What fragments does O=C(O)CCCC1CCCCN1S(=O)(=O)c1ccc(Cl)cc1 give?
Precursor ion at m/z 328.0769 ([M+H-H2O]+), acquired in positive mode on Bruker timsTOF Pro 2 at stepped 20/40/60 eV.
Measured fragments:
74.016 3 C6H2+
75.023 7 C6H3+
111.000 100 C6H4Cl+
139.006 9
152.107 12 C9H14NO+
174.961 21 C6H4ClO2S+
328.078 55 C15H19ClNO3S+
CCS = 171.6
